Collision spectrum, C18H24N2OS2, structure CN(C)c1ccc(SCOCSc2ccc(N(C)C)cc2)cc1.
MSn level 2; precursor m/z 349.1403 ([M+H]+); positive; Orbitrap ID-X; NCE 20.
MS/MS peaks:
mz,intensity
152.0529,33
166.0687,100
167.0718,5
